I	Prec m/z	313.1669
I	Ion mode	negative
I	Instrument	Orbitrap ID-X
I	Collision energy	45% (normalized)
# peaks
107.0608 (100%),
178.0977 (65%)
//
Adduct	[M-H]-
Formula	C17H22N4O2
Fragments	107.0608 C6H7N2-
Groups	amide; pyridine; imidazole
Smiles	CCOc1ncccc1CNC(=O)C1CCc2nc(C)[nH]c2C1
